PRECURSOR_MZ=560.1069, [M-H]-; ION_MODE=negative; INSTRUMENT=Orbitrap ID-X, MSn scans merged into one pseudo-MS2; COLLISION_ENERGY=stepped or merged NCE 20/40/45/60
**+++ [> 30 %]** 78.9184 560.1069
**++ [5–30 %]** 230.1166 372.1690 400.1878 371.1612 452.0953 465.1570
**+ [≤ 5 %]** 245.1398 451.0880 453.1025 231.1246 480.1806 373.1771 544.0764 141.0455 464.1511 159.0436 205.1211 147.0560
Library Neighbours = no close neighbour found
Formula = C23H28BrN7O3S
Rdbe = 13
Name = ALK inhibitor 1
Smiles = CNS(=O)(=O)c1ccccc1Nc1nc(Nc2ccc(N3CCN(C)CC3)cc2OC)ncc1Br
